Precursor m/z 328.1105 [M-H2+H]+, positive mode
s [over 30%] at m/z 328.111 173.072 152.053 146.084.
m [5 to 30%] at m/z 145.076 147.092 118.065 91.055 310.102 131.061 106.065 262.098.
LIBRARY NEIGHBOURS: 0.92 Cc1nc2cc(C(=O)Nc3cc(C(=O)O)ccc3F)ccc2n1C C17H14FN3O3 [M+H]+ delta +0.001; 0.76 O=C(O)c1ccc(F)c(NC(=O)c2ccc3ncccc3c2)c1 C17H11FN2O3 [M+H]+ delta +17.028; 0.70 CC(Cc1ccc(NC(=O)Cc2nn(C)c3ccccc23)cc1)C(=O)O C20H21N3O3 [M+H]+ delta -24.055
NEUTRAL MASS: 329.1198
CANDIDATE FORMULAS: C17H19N3O2S (-2.8 ppm), C12H22F2NO5P (-4.5 ppm), C13H15N9S (+5.4 ppm), C9H20FN5O5S (+5.9 ppm); 54 CHNOPSFCl formulas within 10 ppm
FORMULA: C17H19N3O2S
FRAGMENTS: 310.102 C17H16N3OS+, 173.072 C10H9N2O+, 152.053 C8H10NS+, 147.092 C9H11N2+, 146.084 C9H10N2+, 145.076 C9H9N2+, 118.065 C8H8N+, 91.055 C7H7+
DIAGNOSTIC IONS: 91.055 = benzyl/tropylium
SMILES: NC(=O)C(NC(=O)CN1CCc2sccc2C1)c1ccccc1
INSTRUMENT: Bruker timsTOF Pro 2
COLLISION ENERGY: stepped 20/40/60 eV
CCS: 184.7
